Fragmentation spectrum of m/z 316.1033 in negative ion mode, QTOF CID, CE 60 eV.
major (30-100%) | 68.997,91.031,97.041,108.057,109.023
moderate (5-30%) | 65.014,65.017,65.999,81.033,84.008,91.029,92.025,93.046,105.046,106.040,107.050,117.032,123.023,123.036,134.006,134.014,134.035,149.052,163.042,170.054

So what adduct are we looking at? [M-H]-
MolecularFormula: C12H14F3N5O2
Top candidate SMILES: N(c1cnn(CC(F)(F)F)c1)C(C)C(=O)Nc1cc(C)no1
